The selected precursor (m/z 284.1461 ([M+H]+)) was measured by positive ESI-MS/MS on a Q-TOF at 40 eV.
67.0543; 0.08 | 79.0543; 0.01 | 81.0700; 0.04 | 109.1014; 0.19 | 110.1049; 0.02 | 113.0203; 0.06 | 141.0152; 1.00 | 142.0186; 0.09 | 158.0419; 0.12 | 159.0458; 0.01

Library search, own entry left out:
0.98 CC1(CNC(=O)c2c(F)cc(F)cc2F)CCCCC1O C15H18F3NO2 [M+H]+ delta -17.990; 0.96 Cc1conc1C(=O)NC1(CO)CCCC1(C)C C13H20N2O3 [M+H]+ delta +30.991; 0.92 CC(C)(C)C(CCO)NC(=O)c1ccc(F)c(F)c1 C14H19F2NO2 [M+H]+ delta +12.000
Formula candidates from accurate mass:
C15H19F2NO2 (+1.5 ppm), C10H20ClF2N5 (+4.6 ppm), C8H16F3N7O (+7.0 ppm), C10H22FN3O3S (+7.9 ppm); 17 CHNOPSFCl formulas within 10 ppm
Based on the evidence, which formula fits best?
C15H19F2NO2
Number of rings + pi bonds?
6
Annotated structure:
CC1(CNC(=O)c2cccc(F)c2F)CCCCC1O
